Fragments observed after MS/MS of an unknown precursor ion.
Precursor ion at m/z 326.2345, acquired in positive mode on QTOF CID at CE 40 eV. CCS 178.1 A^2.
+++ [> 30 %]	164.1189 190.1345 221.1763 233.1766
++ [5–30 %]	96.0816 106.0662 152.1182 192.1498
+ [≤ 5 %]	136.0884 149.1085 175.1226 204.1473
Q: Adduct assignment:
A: [M+H]+
Q: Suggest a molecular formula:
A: C19H27N5
Q: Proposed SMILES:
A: c1cc(CCN2CCCC(c3nnc4n3CCCCC4)C2)ccn1
